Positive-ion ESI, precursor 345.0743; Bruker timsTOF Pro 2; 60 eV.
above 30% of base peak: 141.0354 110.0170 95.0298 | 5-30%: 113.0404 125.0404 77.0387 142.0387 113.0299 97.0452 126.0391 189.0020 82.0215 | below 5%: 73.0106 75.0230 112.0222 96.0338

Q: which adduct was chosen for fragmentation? [M+H]+. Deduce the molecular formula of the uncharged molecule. C14H17FN2O3S2. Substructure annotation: methoxy, sulfonamide, benzene ring, thiazole, aryl fluoride. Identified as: 2-fluoro-4-methoxy-N-methyl-N-[2-(5-methyl-1,3-thiazol-2-yl)ethyl]benzene-1-sulfonamide. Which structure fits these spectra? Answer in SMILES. COc1ccc(S(=O)(=O)N(C)CCc2ncc(C)s2)c(F)c1.
